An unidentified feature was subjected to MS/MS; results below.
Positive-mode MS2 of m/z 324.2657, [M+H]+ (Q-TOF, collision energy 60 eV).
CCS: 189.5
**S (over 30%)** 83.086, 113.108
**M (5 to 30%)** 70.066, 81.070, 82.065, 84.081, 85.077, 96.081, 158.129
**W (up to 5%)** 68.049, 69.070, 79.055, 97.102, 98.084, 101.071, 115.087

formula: C18H33N3O2
smiles: CC(C)(C)C1CCC(C(=O)N2CCCN(CC(N)=O)CC2)CC1
name: 2-[4-(4-tert-butylcyclohexanecarbonyl)-1,4-diazepan-1-yl]acetamide
